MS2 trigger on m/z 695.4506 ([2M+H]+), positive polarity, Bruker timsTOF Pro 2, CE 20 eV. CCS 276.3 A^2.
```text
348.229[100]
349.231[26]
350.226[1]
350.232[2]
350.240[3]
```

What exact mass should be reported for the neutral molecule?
347.2209
Identify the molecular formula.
C19H29N3O3
